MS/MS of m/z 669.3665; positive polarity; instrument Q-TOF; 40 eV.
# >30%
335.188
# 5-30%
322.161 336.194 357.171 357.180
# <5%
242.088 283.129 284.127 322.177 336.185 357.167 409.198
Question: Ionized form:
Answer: [2M+H]+
Question: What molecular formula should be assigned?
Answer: C20H22N4O
Question: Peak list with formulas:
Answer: 335.188 C20H23N4O+
Question: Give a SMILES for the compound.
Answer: C(C)(CC(=O)Nc1cccc(-n2nc(C)cc2C)c1)c1ccncc1
